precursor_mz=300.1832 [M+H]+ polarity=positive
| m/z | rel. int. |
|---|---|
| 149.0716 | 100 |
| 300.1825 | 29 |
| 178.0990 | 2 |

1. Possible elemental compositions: C16H21N5O (+4.4 ppm), C12H26FNO6 (+5.0 ppm), C8H25N7O3S (+6.6 ppm); 15 CHNOPSFCl formulas within 10 ppm
2. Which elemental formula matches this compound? C16H21N5O
3. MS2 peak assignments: 149.0716 C8H9N2O+
4. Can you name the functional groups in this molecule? amide; pyridine; pyrrolidine; imidazole
5. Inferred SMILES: CN(C)c1ccc(C(=O)N2CCC(c3nccn3C)C2)cn1
6. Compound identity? N,N-dimethyl-5-[3-(1-methyl-1H-imidazol-2-yl)pyrrolidine-1-carbonyl]pyridin-2-amine
7. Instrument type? Bruker timsTOF Pro 2
8. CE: 20 eV
